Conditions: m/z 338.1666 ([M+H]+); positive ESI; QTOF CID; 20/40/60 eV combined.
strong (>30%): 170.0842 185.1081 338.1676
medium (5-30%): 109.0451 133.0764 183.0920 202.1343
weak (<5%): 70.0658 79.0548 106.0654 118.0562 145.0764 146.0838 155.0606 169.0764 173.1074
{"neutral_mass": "337.1590", "formula": "C20H20FN3O", "fragments": "202.1343 C12H16N3+, 183.0920 C12H11N2+, 170.0842 C11H10N2+, 133.0764 C8H9N2+, 109.0451 C7H6F+", "smiles": "Cc1ccc2[nH]c(C3CCCN3C(=O)Cc3ccc(F)cc3)nc2c1"}
